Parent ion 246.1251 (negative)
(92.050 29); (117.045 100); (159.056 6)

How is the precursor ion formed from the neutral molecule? [M-H]-. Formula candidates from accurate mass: C13H17N3O2 (+1.2 ppm), C10H18FN3O3 (-3.4 ppm), C12H22ClNO2 (-6.2 ppm); 6 CHNOPSFCl formulas within 10 ppm. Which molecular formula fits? C13H17N3O2. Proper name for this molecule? 2-[2-(1-aminocyclobutyl)acetamido]benzamide. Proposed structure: C(C(=O)Nc1ccccc1C(N)=O)C1(N)CCC1. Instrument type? Bruker timsTOF Pro 2. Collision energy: 60 eV. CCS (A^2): 159.9.
